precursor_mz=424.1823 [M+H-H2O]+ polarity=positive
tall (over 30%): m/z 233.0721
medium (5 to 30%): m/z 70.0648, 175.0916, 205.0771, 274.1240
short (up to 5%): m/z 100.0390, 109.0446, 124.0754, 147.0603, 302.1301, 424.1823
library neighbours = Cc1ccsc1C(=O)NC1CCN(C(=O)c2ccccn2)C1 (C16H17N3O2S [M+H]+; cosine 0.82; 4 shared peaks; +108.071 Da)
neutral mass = 441.1864
formula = C24H25F2N3O3
fragments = 233.0721 C12H10FN2O2+; 205.0771 C11H10FN2O+; 175.0916 C12H12F+; 70.0648 C4H8N+
diagnostic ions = 109.0446 = fluorobenzyl; 70.0648 = pyrrolinium (proline/pyrrolidine immonium)
groups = amide; alcohol; benzene ring; pyrrolidine; aryl fluoride
smiles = Cc1cc(-c2noc(CCC(=O)N3CCCC3CC(O)c3ccc(F)cc3)n2)ccc1F
instrument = Orbitrap ID-X
collision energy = 20% (normalized)
